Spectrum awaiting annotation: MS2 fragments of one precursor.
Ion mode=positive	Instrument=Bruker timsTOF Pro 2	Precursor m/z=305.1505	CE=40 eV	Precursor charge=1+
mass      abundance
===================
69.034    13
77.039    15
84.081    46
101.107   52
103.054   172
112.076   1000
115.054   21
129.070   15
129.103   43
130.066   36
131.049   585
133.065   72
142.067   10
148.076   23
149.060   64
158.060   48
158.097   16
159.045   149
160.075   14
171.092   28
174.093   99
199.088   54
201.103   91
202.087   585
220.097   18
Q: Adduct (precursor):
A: [M+H]+
Q: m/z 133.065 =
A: C9H9O+
Q: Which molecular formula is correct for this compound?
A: C16H20N2O4
Q: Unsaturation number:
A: 8
Q: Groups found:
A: carboxylic acid, amide, lactam, benzene ring, piperazine
Q: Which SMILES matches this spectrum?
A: CC1(C)C(=O)NCCN1C(=O)CCc1ccccc1C(=O)O
